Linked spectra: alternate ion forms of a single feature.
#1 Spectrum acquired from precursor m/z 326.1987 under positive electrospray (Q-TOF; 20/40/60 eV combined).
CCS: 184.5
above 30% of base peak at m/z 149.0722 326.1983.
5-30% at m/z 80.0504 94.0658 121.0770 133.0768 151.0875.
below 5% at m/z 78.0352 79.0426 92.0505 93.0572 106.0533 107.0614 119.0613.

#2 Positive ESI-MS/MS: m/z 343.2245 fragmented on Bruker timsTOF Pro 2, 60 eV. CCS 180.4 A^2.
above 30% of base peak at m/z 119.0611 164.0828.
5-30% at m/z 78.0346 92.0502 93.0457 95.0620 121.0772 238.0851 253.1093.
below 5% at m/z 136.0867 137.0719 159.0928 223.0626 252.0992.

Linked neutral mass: 342.2180 from 326.1987 as [M+H-NH3]+; 342.2172 from 343.2245 as [M+H]+
formula: C18H26N6O
fragments: from the [M+H]+ precursor, 253.1093 C14H13N4O+, 238.0851 C13H10N4O+, 164.0828 C8H10N3O+, 119.0611 C7H7N2+, 92.0502 C6H6N+
smiles: CN(CC1CCCN(C)C1c1ccnn1C)c1ccnc(C(N)=O)c1
